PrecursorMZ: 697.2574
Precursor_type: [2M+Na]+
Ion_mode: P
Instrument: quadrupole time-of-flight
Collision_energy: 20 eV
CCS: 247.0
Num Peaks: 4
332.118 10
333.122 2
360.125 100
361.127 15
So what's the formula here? C18H16FN5O.
